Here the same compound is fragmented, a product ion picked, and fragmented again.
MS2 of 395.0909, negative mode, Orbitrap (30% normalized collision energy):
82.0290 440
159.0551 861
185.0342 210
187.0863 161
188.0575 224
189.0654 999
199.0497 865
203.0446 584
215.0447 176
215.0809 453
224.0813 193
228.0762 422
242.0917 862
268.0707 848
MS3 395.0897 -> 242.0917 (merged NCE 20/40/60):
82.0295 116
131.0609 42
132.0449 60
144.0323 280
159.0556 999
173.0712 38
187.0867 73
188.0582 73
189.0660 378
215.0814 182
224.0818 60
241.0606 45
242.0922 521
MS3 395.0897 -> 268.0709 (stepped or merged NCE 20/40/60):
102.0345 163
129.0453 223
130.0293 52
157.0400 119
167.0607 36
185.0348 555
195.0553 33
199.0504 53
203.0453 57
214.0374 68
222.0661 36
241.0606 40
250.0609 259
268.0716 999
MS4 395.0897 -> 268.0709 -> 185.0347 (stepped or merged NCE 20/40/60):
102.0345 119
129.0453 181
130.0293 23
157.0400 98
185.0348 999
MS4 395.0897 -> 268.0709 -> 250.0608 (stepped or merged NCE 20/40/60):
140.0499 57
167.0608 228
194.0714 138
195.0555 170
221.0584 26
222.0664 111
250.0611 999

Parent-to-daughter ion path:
C20H16ClN4O3- -(C7H4ClNO)-> C13H12N3O2-
C20H16ClN4O3- -(C6H6ClN)-> C14H10N3O3- -(C4H5NO)-> C10H5N2O2-
C20H16ClN4O3- -(C6H6ClN)-> C14H10N3O3- -(H2O)-> C14H8N3O2-
PRECURSOR_TYPE:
[M-H]-
Which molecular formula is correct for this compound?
C20H17ClN4O3
Enter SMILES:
n1(CC(=O)Nc2ccc(Cl)cc2)c(=O)cnc2cc(C(=O)NC3CC3)ccc21
